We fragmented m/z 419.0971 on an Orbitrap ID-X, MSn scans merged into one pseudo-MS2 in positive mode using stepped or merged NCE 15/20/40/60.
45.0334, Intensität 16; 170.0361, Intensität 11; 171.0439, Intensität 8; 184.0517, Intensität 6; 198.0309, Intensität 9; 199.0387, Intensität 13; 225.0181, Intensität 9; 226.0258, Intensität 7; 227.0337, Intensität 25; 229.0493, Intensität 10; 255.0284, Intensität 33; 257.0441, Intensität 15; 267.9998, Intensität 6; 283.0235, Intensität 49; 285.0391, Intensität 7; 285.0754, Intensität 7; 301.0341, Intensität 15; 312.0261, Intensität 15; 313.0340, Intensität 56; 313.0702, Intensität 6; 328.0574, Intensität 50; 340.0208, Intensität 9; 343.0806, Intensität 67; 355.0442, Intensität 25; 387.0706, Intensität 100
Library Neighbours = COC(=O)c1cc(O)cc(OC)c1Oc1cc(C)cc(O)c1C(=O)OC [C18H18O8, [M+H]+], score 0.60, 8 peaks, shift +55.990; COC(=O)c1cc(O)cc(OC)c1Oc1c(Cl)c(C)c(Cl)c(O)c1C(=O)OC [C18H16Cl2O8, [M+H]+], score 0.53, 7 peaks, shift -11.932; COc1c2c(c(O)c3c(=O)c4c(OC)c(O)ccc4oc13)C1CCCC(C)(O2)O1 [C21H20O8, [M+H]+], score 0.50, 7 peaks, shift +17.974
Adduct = [M+H]+
Formula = C20H18O10
Precursor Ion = C20H19O10+
Neutral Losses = CH4O (methanol) to 387.0706
Class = Tannins / Hydrolyzable tannins
Groups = ester, methoxy, benzene ring
Name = Bifendate
Smiles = COC(=O)c1cc(OC)c2c(c1-c1c(C(=O)OC)cc(OC)c3c1OCO3)OCO2
